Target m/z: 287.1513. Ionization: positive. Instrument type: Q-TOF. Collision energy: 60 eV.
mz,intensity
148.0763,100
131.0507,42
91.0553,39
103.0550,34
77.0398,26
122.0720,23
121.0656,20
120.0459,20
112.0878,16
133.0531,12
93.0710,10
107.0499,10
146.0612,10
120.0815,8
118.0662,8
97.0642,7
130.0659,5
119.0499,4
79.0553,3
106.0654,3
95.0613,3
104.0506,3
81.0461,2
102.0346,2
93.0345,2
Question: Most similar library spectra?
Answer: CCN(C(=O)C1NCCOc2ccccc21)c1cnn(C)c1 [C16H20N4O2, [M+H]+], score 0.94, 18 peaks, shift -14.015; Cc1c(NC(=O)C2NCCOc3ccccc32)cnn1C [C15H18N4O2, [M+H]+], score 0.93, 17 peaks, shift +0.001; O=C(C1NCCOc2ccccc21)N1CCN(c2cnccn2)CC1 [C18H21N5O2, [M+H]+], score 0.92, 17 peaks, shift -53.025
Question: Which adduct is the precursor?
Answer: [M+H]+
Question: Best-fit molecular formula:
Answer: C15H18N4O2
Question: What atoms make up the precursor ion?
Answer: C15H19N4O2+
Question: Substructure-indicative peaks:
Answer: 91.0553 = benzyl/tropylium, 77.0398 = phenyl
Question: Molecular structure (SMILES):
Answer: Cc1cc(NC(=O)C2NCCOc3ccccc32)nn1C
